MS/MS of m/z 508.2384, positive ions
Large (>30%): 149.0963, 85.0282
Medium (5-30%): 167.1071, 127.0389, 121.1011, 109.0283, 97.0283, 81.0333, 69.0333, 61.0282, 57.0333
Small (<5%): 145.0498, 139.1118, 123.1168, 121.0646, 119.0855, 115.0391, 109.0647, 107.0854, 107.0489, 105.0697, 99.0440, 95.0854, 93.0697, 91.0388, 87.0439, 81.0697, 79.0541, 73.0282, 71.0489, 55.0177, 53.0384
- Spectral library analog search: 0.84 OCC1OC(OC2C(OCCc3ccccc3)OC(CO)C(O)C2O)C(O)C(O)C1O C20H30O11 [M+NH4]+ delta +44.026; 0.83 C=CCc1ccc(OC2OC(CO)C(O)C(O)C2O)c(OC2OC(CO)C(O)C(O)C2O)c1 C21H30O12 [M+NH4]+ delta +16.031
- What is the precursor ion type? [M+NH4]+
- Formula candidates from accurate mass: C22H34O12 (-0.9 ppm), C18H31ClN8O6 (-1.9 ppm), C32H27FN2O2 (-2.2 ppm), C17H37ClFN6O3PS (-2.5 ppm); 141 CHNOPSFCl formulas within 5 ppm
- Which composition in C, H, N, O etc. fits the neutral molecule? C22H34O12
- Molecule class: Carbohydrates and carbohydrate conjugates
- To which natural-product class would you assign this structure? Terpenoids; Monoterpenoids
- Which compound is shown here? jasminoside R
- Report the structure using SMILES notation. CC1=C(C(=O)OC2OC(COC3OC(CO)C(O)C(O)C3O)C(O)C(O)C2O)C(C)(C)CC=C1
- Which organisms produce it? Gardenia jasminoides
- Instrument: Orbitrap ID-X
- Energy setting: NCE 60
